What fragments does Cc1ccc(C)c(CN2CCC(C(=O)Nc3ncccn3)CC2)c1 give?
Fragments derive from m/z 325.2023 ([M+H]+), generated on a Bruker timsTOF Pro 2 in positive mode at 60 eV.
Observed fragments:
77.040 7 C6H5+
79.055 4 C6H7+
91.055 42 C7H7+
93.071 4 C7H9+
103.055 11 C8H7+
104.062 12 C8H8+
115.055 6 C9H7+
117.070 13 C9H9+
119.086 100 C9H11+
Ion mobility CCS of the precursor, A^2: 180.9
